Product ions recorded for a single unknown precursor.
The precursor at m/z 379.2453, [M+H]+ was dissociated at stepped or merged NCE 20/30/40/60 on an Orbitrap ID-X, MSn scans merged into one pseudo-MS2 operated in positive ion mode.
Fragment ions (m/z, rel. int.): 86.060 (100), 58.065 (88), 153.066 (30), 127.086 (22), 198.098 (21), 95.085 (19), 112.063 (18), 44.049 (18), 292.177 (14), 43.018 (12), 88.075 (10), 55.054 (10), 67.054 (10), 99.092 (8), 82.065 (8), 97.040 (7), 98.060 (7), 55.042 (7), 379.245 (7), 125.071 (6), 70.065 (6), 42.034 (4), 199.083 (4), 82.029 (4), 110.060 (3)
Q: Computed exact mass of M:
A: 378.2379
Q: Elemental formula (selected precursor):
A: C18H31N6O3+
Q: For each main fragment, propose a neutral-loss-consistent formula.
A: 292.177 C14H22N5O2+, 198.098 C7H12N5O2+, 153.066 C7H9N2O2+, 127.086 C6H11N2O+, 95.085 C7H11+, 86.060 C4H8NO+, 58.065 C3H8N+, 44.049 C2H6N+
Q: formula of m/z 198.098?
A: C7H12N5O2+
Q: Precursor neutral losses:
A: C4H9NO (morpholine) to 292.177
Q: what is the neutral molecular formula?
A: C18H30N6O3
Q: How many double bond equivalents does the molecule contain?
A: 7
Q: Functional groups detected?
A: amide; tertiary amine; morpholine
Q: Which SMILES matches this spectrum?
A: CN(C)C(=O)Cn1cc(C(=O)NCC2(N3CCOCC3)CCCCC2)nn1
